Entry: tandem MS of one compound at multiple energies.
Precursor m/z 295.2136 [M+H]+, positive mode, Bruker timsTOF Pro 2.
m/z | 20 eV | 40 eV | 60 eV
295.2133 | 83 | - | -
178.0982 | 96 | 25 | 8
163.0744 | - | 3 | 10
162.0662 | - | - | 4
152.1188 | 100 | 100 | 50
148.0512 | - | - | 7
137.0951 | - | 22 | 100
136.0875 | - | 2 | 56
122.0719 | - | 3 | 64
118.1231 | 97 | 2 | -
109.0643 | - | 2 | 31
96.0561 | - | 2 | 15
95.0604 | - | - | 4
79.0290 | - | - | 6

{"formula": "C15H26N4O2", "smiles": "CC(C)(C)c1ccc(NC(=O)NC(CO)C(C)(C)C)nn1"}
